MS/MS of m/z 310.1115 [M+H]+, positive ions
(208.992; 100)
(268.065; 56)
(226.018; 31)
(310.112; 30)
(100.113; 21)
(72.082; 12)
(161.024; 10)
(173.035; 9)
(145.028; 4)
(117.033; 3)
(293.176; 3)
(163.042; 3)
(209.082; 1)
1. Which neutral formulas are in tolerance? C15H19NO4S (+2.4 ppm), C10H19F4NO3S (+6.6 ppm), C12H23NO4S2 (-8.5 ppm), C11H12F5N5 (+9.5 ppm); 40 CHNOPSFCl formulas within 10 ppm
2. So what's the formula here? C15H19NO4S
3. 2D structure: O=c1ccc2cc(S(=O)(=O)N(CCC)CCC)ccc2o1
4. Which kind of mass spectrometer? Bruker timsTOF Pro 2
5. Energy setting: 20 eV
6. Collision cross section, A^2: 168.6
